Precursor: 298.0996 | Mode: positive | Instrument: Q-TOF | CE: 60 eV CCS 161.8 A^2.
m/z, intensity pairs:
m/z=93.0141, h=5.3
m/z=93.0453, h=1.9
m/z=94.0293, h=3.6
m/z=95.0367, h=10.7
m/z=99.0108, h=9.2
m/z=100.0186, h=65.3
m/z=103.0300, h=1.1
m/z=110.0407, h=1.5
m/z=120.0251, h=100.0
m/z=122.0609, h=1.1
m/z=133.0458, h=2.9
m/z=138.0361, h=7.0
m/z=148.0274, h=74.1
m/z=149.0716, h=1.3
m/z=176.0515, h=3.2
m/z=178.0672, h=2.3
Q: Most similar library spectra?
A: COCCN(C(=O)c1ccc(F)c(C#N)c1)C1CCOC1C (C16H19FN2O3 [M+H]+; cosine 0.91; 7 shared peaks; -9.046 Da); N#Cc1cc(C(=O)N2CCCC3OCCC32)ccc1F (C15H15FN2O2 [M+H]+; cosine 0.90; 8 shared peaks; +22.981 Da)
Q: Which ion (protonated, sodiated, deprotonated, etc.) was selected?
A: [M+H]+
Q: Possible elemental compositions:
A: C16H12FN3O2 (+3.3 ppm), C8H16FN5O4S (+5.5 ppm), C11H13ClFN7 (+6.1 ppm), C14H20NO2PS (-9.8 ppm); 36 CHNOPSFCl formulas within 10 ppm
Q: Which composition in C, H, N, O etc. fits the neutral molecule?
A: C16H12FN3O2
Q: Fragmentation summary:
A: 148.0274 C7H4N2O2+, 120.0251 C7H3FN+, 100.0186 C7H2N+
Q: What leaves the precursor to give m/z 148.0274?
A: C9H9FN
Q: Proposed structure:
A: CC1CN(C(=O)c2cccc(F)c2C#N)c2cccnc2O1
